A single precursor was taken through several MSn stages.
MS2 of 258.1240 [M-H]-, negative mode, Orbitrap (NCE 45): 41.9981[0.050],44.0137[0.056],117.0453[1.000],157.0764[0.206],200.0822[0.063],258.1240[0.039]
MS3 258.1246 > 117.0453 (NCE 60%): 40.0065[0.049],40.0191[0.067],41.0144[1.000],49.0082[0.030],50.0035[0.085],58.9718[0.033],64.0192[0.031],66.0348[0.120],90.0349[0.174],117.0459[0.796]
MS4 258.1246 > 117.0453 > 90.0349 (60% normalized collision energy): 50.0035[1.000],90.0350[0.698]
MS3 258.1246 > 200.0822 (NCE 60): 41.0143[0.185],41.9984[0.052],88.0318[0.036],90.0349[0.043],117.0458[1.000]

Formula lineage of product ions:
C14H16N3O2- -(C7H11NO2)-> C7H5N2- -(CHN)-> C6H4N-
C14H16N3O2- -(C3H6O)-> C11H10N3O-
1. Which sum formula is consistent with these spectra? C14H17N3O2
2. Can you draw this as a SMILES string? CC1CN(C(=O)c2n[nH]c3ccccc23)CCCO1
